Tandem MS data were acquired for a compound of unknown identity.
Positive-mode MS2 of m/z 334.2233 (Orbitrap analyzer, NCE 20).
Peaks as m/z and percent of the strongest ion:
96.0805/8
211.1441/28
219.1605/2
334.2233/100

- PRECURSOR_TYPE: [M+H]+
- Neutral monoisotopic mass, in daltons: 333.2165
- Ion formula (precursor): C17H28N5O2+
- Top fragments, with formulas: 211.1441 C11H19N2O2+; 96.0805 C6H10N+
- What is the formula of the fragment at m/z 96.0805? C6H10N+
- Assign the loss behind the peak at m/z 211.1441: C6H9N3
- What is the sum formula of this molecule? C17H27N5O2
- How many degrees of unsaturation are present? 7
- Which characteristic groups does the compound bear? amide, tertiary amine, piperidine, morpholine, pyrimidine
- Propose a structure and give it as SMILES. Cc1cc(N(C)C2CCN(CC(=O)N3CCOCC3)CC2)ncn1
